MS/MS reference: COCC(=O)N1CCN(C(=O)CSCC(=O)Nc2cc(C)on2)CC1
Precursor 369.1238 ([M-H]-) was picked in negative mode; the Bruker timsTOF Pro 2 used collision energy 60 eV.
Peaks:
high (above 30% of base peak) | 96.0331 [C4H4N2O-] / 97.0407 [C4H5N2O-]
mid (5-30%) | 72.9757 [C2HOS-] / 82.0173 [C3H2N2O-] / 82.0308 [C4H4NO-] / 84.9752 [C3HOS-] / 86.9941 / 88.0409 [C3H6NO2-] / 94.0285 [C5H4NO-] / 104.0382 / 112.0219 [C5H6NS-] / 114.0196 / 116.0177 [C4H6NOS-] / 123.0211 [C5H3N2O2-] / 126.9980 [C4H3N2OS-] / 131.0841 [C5H11N2O2-]
CCS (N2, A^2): 184.1
